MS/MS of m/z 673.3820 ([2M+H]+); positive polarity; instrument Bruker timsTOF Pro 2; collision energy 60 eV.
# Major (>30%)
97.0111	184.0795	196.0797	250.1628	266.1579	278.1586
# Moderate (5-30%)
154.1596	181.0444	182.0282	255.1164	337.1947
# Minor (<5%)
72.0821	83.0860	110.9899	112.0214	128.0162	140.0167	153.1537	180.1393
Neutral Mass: 336.1871
Formula: C18H28N2O2S
Fragments: 278.1586 C16H24NOS+; 266.1579 C15H24NOS+; 196.0797 C10H14NOS+; 184.0795 C9H14NOS+; 97.0111 C5H5S+
Smiles: CC(=O)NCc1ccc(C(=O)N(CC(C)C)C2CCCCC2)s1
